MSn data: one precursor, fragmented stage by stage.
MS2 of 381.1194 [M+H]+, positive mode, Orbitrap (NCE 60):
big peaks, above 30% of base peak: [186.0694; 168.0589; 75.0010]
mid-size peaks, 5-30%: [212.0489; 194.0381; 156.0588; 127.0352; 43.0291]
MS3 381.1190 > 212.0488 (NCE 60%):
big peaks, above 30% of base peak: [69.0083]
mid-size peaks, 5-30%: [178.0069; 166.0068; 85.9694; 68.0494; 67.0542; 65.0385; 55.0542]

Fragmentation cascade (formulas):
C17H19F2N4O2S+ -(C9H9F2N)-> C8H10N3O2S+
Formula: C17H18F2N4O2S. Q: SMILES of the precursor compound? O=C(Nc1nnc(C2CCOCC2)s1)NC1CC1c1c(F)cccc1F.
